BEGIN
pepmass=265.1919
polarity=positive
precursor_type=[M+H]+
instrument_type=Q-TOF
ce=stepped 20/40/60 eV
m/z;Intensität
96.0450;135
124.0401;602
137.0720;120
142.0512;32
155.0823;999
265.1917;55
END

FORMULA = C15H24N2O2
PRECURSOR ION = C15H25N2O2+
SMILES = CCc1nc(C(=O)N(C)C2CCC(CC)CC2)co1
